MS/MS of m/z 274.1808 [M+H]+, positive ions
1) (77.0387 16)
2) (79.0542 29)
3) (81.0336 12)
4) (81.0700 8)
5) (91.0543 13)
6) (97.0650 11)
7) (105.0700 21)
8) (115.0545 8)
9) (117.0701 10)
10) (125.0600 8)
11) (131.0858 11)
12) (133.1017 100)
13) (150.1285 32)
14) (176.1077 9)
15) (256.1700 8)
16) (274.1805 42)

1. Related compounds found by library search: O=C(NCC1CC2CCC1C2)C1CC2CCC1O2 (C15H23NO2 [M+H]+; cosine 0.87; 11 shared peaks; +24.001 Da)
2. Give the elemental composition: C17H23NO2
3. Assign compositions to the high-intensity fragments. 150.1285 C10H16N+; 133.1017 C10H13+; 79.0542 C6H7+
4. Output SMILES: Cc1cc(C)cc(CCNC(=O)C2CC3CCC2O3)c1
5. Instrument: Bruker timsTOF Pro 2
6. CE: 20/40/60 eV combined
7. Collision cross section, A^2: 166.6
